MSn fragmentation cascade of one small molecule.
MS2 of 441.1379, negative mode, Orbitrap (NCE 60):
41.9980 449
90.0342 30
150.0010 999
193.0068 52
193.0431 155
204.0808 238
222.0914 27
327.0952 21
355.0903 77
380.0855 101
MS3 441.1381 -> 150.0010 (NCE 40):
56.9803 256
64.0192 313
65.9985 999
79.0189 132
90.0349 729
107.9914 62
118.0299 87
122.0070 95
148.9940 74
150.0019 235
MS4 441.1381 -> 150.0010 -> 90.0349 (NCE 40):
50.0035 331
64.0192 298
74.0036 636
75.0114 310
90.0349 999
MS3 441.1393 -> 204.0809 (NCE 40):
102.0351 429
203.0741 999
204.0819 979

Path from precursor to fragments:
C25H21N4O2S- -(C18H17N3O)-> C7H4NOS- -(COS)-> C6H4N-
Adduct: [M-H]-
Formula: C25H22N4O2S
Smiles: CN1CCc2c(sc(NC(=O)c3cc(-c4ccccc4)nc4ccccc34)c2C(N)=O)C1
